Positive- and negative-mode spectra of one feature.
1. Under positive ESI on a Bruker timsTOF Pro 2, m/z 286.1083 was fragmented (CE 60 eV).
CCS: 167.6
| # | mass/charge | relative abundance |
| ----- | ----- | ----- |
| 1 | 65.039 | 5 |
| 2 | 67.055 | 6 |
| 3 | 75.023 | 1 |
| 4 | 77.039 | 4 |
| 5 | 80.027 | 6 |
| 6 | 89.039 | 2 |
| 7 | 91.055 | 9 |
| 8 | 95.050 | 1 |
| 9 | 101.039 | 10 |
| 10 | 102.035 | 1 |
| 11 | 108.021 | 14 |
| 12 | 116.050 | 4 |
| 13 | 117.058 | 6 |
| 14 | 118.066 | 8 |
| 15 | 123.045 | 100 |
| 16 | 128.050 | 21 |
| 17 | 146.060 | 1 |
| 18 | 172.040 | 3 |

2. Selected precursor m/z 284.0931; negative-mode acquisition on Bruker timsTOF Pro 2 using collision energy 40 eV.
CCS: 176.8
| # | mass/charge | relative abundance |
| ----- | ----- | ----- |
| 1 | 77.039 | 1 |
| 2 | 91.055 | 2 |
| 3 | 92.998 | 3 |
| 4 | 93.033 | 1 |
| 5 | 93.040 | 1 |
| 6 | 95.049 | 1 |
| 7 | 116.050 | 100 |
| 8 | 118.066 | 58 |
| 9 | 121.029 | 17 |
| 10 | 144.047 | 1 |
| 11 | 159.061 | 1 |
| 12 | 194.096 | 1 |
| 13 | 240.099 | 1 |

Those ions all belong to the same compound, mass 285.1010 from 286.1083 as [M+H]+, 285.1004 from 284.0931 as [M-H]-.
{"formula": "C16H15NO4", "fragments": "from the [M+H]+ precursor, 128.050 C9H6N+, 123.045 C7H7O2+, 108.021 C6H4O2+, 101.039 C8H5+, 91.055 C7H7+", "smiles": "N1(C(=O)c2ccc(CC)o2)CCc2cc(C(=O)O)ccc21"}
